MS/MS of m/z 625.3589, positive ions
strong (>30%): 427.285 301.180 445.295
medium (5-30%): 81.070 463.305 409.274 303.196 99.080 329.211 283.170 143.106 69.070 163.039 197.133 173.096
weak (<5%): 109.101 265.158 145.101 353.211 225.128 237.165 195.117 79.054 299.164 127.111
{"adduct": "[M+H-H2O]+", "formula": "C33H54O12", "precursor_ion": "C33H53O11+", "fragments": "463.305 C27H43O6+; 445.295 C27H41O5+; 427.285 C27H39O4+; 301.180 C19H25O3+; 81.070 C6H9+", "diagnostic_ions": "69.070 = prenyl cation", "groups": "ketone; alcohol; glycoside; steroid-type tetracycle", "smiles": "CC(C)(CCC(O)C(C)(O)C1CCC2(O)C3=CC(=O)C4CC(O)C(O)CC4(C)C3CCC12C)OC1OC(CO)C(O)C(O)C1O", "reported_from": "Rhaponticum carthamoides, Pfaffia iresinoides", "instrument": "Orbitrap ID-X", "collision_energy": "stepped or merged NCE 15/20/60"}
